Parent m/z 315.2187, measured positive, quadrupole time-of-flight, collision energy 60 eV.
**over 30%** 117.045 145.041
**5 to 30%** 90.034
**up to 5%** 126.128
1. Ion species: [M+H]+
2. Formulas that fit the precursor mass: C10H28ClFN8 (+1.5 ppm), C18H26N4O (+2.4 ppm), C8H27FN10S (-3.4 ppm), C17H31ClN2O (-3.4 ppm); 13 CHNOPSFCl formulas within 10 ppm
3. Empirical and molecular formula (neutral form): C18H26N4O
4. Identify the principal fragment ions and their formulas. 145.041 C8H5N2O+, 117.045 C7H5N2+
5. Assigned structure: CC1CC(C)CN(CCCNC(=O)c2cccc3[nH]ncc23)C1
6. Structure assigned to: N-[3-(3,5-dimethylpiperidin-1-yl)propyl]-1H-indazole-4-carboxamide
